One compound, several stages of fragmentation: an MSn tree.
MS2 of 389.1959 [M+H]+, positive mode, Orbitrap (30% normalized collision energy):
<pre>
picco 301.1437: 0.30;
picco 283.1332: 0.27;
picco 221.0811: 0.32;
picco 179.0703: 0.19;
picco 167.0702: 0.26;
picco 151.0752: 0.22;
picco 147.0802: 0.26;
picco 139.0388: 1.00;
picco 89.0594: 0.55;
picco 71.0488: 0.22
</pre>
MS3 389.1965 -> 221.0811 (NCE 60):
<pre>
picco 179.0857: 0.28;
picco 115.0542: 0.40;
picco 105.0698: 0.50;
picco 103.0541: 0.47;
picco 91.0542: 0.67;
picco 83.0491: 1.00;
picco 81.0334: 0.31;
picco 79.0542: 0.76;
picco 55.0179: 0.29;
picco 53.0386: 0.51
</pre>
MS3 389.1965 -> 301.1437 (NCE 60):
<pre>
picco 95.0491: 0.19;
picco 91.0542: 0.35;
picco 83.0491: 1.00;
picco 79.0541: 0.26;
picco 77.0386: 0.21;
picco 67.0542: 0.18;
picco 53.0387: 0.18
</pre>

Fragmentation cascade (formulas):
C22H29O6+ -(C4H8O2)-> C18H21O4+
formula	C22H28O6
class	Pyrans / Pyranones and derivatives
smiles	COc1cc(=O)oc(C=CC=CC=CC=CC2(C)OC(C)C(C)(O)C2O)c1C
name	7-desmethylcitreoviridin
